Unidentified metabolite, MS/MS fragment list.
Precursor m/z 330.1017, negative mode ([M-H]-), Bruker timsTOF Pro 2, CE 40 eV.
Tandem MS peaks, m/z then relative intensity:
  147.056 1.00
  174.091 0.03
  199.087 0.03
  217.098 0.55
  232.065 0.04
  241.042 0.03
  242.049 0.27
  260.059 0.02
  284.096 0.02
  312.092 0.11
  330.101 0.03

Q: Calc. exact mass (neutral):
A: 331.1088
Q: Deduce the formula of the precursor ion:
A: C17H17ClN3O2-
Q: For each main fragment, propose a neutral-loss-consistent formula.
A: 242.049 C13H9ClN3-; 217.098 C12H13N2O2-; 147.056 C8H7N2O-
Q: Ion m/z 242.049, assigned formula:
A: C13H9ClN3-
Q: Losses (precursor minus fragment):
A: C4H8O2 (C4H8O2) to 242.049
Q: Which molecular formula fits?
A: C17H18ClN3O2
Q: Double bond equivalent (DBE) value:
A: 10
Q: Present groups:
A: amide, benzene ring, pyridine, aryl chloride
Q: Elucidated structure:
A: CCCC(=O)Nc1cccc(NC(=O)c2ccc(Cl)cn2)c1C
Q: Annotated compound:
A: N-(3-butanamido-2-methylphenyl)-5-chloropyridine-2-carboxamide
